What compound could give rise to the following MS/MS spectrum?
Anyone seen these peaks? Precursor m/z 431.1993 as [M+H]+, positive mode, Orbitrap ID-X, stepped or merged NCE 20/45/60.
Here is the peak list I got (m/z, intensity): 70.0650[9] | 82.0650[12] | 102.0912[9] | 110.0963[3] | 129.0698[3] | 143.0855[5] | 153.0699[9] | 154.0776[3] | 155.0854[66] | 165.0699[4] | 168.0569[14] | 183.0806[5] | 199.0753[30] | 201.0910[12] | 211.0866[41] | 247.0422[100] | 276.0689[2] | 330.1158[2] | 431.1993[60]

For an [M+H]+ ion, the uncharged species has mass 431.1993 - 1.0073 = 430.1920 Da.
Of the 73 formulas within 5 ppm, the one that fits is C23H30N2O4S (-1.4 ppm, RDBE 10).
Taking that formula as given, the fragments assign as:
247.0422 C13H11O3S+, loss of C10H20N2O
168.0569 C12H8O+, loss of C11H23N2O3S
155.0854 C12H11+, loss of C11H20N2O4S
153.0699 C12H9+, loss of C11H22N2O4S
82.0650 C5H8N+, loss of C18H23NO4S
Putative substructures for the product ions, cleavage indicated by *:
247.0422 *S(=O)(=O)c1ccc(Oc2cccc(C)c2)cc1
168.0569 *c1ccc(Oc2cccc(*)c2)cc1
82.0650 *C1CCN(*)CC1
Our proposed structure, COC1CCN(C2CCN(S(=O)(=O)c3ccc(Oc4cccc(C)c4)cc3)CC2)C1, matches the formula C23H30N2O4S.
